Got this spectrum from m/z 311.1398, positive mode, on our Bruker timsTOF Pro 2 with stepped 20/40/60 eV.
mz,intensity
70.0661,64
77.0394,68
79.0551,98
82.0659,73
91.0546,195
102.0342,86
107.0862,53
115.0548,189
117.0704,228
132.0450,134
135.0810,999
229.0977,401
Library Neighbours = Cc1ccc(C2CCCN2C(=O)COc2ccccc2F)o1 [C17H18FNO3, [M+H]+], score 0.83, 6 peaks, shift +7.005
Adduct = [M+H]+
Neutral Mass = 310.1317
Candidate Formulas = C15H19FN2O4 (-1.2 ppm), C18H18N2O3 (+2.5 ppm), C16H20F2N2S (+3.2 ppm); 39 CHNOPSFCl formulas within 10 ppm
Formula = C18H18N2O3
Diagnostic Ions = 77.0394 = phenyl, 70.0661 = pyrrolinium (proline/pyrrolidine immonium)
Smiles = Cc1ccc(C2CCCN2C(=O)COc2ccccc2C#N)o1
